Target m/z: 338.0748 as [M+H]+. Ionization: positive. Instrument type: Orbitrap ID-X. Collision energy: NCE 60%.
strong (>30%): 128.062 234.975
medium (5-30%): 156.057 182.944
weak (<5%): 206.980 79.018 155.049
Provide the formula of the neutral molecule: C16H20BrNO2. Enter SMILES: CCOCCCNCc1ccc(-c2ccc(Br)cc2)o1.
